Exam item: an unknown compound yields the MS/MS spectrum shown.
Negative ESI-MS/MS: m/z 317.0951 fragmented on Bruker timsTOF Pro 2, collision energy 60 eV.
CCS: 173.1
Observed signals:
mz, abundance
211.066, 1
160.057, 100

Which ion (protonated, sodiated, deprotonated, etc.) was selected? [M-H]-. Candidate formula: C16H15FN2O4. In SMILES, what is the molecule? Cc1nc2cc(F)ccc2cc1C(=O)N1CCOCC1C(=O)O.
